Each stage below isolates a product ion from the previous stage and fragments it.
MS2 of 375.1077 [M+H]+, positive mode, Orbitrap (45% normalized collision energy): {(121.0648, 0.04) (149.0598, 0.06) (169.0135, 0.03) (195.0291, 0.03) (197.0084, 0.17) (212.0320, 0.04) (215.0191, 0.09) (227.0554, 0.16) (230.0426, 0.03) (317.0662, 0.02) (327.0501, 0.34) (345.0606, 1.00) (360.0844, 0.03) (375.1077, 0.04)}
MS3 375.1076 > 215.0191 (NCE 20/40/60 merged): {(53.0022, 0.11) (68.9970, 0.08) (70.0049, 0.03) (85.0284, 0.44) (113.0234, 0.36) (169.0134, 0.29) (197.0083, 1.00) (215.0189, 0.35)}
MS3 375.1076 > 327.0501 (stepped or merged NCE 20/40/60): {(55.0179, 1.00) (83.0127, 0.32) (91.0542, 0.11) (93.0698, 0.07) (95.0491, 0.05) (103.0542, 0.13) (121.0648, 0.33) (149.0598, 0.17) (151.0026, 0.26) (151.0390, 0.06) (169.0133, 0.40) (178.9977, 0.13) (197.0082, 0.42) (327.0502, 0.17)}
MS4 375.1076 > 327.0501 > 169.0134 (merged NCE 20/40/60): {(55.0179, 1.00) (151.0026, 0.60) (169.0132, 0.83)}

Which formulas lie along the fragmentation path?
C19H19O8+ -(C2H8O)-> C17H11O7+
Formula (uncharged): C19H18O8
How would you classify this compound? Flavonoids / O-methylated flavonoids
Structural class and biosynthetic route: Shikimates and Phenylpropanoids > Flavonoids
Substance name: Skullcapflavone II
What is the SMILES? COc1cccc(O)c1-c1cc(=O)c2c(O)c(OC)c(OC)c(OC)c2o1
Has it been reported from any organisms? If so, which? Scutellaria baicalensis, Scutellaria guatemalensis, Scutellaria alpina
